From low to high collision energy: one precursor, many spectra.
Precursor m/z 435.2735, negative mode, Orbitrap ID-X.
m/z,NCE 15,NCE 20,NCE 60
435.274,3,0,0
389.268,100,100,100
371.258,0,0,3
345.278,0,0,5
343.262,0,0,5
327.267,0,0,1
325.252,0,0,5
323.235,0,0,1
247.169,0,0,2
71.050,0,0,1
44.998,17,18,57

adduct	[M+HCOO]-
fragments	389.268 C24H37O4-; 44.998 CHO2-
formula	C24H38O4
class	Lipids and lipid-like molecules > Steroids and steroid derivatives > Bile acids, alcohols and derivatives
smiles	CC(CCC(=O)O)C1CCC2C3CCC4CC(O)CCC4(C)C3CC(=O)C12C
name	12-Ketolithocholic acid
